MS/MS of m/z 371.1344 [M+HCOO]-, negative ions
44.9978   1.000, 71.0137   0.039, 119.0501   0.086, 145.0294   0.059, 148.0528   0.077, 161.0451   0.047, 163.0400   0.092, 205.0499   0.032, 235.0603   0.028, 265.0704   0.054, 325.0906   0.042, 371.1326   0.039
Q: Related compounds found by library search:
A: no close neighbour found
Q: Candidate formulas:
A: C16H22O7 (-1.1 ppm), C10H23N4O6P (+2.1 ppm), C15H25F3S2 (+3.7 ppm), C13H23FO8 (-4.6 ppm); 26 CHNOPSFCl formulas within 5 ppm
Q: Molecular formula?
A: C16H22O7
Q: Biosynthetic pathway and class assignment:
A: Shikimates and Phenylpropanoids / Phenylpropanoids (C6-C3)
Q: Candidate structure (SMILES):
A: C=CCc1ccc(OC2OC(CO)C(O)C(O)C2O)c(OC)c1
Q: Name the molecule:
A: Eugenyl glucoside
Q: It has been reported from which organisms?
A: Sedum sarmentosum, Salvia officinalis, Helichrysum arenarium and others
Q: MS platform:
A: Orbitrap ID-X, MSn scans merged into one pseudo-MS2
Q: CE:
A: NCE 15/20/40/60 merged
